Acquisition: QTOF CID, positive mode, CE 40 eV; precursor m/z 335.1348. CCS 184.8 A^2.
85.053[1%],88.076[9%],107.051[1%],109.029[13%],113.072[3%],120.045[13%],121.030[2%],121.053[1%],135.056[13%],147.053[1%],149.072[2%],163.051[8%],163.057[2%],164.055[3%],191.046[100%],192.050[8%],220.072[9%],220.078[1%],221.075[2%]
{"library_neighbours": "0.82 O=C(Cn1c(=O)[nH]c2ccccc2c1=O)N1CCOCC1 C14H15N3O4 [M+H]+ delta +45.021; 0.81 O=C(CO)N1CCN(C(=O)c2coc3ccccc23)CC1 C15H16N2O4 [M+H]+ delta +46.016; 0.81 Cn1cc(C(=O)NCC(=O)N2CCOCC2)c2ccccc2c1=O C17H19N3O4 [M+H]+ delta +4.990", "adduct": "[M+H]+", "candidate_formulas": "C15H18N4O5 (-0.6 ppm), C17H25Cl2FO (+2.6 ppm), C16H22N4S2 (-3.2 ppm), C13H23FN4OS2 (-6.6 ppm); 61 CHNOPSFCl formulas within 10 ppm", "formula": "C15H18N4O5", "precursor_ion": "C15H19N4O5+", "smiles": "COCCN1CN(C(=O)Nc2cc(-c3ccoc3C)on2)CC1=O", "name": "3-(2-methoxyethyl)-N-[5-(2-methylfuran-3-yl)-1,2-oxazol-3-yl]-4-oxoimidazolidine-1-carboxamide"}
